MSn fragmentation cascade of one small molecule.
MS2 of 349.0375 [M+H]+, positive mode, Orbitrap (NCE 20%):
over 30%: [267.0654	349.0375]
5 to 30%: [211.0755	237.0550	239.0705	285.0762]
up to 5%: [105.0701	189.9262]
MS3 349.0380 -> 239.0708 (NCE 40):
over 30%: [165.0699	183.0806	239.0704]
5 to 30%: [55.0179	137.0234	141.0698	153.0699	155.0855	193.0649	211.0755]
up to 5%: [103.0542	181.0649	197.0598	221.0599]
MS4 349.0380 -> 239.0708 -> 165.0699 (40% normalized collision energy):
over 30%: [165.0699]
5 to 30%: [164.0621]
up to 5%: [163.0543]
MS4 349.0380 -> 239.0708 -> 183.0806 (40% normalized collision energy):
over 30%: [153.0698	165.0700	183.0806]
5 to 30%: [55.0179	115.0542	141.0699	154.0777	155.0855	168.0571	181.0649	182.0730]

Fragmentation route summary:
C16H13O7S+ -(CH2O4S)-> C15H11O3+ -(C2O2)-> C13H11O+
So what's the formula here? C16H12O7S
Write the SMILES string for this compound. O=S(=O)(O)c1cc(-c2coc3cc(O)ccc3c2=O)ccc1OC
